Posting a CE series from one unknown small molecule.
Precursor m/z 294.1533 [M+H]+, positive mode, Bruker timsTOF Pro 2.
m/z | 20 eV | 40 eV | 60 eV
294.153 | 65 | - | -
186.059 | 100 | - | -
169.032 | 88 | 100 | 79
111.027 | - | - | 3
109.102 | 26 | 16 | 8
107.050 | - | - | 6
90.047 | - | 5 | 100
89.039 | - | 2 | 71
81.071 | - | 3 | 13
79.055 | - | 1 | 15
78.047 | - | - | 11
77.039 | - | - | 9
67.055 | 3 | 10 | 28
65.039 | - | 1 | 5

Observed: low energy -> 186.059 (C8H12NO2S+) base peak; high energy -> 90.047 (C7H6+) base peak.
{"fragments": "186.059 C8H12NO2S+; 169.032 C8H9O2S+; 109.102 C8H13+; 90.047 C7H6+; 89.039 C7H5+; 81.071 C6H9+; 79.055 C6H7+; 78.047 C6H6+", "formula": "C16H23NO2S", "smiles": "CS(=O)(=O)c1cccc(CNC2CC3CCC(C3)C2)c1"}
